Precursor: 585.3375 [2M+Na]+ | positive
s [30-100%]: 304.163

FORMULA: C14H23N3O3
INSTRUMENT: Bruker timsTOF Pro 2
COLLISION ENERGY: 20/40/60 eV combined
CCS: 253.6
